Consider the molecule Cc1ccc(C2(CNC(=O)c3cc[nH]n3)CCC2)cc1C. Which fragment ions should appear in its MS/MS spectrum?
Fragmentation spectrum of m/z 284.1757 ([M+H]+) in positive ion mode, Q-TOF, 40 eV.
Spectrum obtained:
<peaks>
91.055 <0.09> <C7H7+>
95.025 <0.24> <C4H3N2O+>
117.071 <0.03> <C9H9+>
119.086 <1.00> <C9H11+>
143.086 <0.02> <C11H11+>
</peaks>
